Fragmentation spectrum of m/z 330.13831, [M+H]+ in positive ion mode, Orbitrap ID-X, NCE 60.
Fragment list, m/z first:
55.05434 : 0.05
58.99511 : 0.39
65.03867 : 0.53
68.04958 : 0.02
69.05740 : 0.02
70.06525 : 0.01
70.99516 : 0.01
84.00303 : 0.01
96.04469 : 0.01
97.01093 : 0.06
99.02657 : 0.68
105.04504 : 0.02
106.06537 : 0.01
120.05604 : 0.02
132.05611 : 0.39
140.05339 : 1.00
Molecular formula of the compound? C16H19N5OS. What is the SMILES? Cc1nc(C)c(C(C)N(C)C(=O)Cn2ncc3cccnc32)s1.
